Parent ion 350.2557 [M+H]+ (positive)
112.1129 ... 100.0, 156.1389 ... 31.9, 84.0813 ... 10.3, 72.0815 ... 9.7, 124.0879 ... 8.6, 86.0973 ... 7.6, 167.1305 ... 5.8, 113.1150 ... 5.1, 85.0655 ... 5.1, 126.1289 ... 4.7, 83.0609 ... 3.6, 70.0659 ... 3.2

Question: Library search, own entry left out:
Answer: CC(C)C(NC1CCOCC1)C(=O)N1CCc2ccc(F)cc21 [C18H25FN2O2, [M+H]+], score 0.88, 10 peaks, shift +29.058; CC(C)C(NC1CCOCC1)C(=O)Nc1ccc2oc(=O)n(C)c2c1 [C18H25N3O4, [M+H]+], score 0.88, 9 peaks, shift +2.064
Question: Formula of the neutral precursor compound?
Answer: C18H31N5O2
Question: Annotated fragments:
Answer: 156.1389 C9H18NO+; 124.0879 C6H10N3+; 112.1129 C7H14N+; 84.0813 C5H10N+; 72.0815 C4H10N+
Question: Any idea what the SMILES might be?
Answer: C1COCCC1NC(C(=O)N1CCN(c2cnn(C)c2)CC1)C(C)C
Question: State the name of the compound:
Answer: 3-methyl-1-[4-(1-methyl-1H-pyrazol-4-yl)piperazin-1-yl]-2-[(oxan-4-yl)amino]butan-1-one
Question: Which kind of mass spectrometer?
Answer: Bruker timsTOF Pro 2
Question: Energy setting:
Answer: 60 eV
Question: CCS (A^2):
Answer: 193.1
